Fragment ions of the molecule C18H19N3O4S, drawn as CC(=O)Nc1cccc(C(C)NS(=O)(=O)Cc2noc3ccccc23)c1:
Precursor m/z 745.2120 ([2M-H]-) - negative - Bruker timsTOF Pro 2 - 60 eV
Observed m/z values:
106.0431	338
117.0341	466
118.0303	184
119.0506	81
130.0511	406
238.1247	999
266.1297	178
Ion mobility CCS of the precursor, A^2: 251.6
